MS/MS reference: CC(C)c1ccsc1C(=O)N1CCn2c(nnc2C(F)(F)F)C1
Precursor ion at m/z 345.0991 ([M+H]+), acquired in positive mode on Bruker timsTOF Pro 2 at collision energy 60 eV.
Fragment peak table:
77.039 9
79.055 6
85.011 7 C4H5S+
91.055 100
97.011 48
110.019 5
110.991 9 C5H3OS+
111.027 8
118.022 12
120.057 24
123.027 5
125.007 17
125.043 28
134.020 14
135.027 76
137.022 4
138.014 7
138.029 10 C3H3F3N3+
153.037 23 C8H9OS+
191.055 9 C6H6F3N4+
CCS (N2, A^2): 172.9
